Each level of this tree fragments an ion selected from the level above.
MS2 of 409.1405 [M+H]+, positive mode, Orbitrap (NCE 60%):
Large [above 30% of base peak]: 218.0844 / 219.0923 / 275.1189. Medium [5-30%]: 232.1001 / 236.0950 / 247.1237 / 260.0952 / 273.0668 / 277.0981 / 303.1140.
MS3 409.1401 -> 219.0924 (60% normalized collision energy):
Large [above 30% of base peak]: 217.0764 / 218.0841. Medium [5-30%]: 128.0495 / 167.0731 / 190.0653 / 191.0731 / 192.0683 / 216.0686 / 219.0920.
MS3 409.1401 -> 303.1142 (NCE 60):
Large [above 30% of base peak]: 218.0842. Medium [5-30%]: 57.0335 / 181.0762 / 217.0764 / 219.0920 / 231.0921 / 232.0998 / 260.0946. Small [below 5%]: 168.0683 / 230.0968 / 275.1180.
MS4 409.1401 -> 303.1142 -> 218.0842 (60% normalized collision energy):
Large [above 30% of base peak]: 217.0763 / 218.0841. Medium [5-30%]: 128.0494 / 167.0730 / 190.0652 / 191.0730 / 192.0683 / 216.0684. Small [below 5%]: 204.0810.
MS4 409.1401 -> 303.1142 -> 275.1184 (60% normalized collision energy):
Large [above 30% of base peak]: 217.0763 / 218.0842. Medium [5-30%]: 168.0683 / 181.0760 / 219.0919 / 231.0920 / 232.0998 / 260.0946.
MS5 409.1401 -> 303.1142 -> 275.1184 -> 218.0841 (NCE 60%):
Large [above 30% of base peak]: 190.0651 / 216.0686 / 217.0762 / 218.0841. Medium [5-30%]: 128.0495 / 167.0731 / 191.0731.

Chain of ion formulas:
C22H21N2O6+ -(C7H10O6)-> C15H11N2+
C22H21N2O6+ -(C3H6O4)-> C19H15N2O2+ -(C4H5O2)-> C15H10N2+
C22H21N2O6+ -(C3H6O4)-> C19H15N2O2+ -(CO)-> C18H15N2O+ -(C3H5O)-> C15H10N2+
Provide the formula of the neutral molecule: C22H20N2O6
Annotation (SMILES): CCC1(O)C(=O)OCc2c1cc1n(c2=O)C(OCCO)c2cc3ccccc3nc2-1
